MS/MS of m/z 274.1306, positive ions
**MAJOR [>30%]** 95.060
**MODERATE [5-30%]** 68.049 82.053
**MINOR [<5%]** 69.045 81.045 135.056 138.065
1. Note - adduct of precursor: [M+H]+
2. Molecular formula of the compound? C13H15N5O2
3. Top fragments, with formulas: 95.060 C5H7N2+, 82.053 C4H6N2+, 69.045 C3H5N2+
4. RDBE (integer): 9
5. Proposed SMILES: c1c(C(=O)NCCc2ncc[nH]2)nc(C2CC2)[nH]c1=O
6. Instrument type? Bruker timsTOF Pro 2
7. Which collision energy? 60 eV
8. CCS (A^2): 170.0
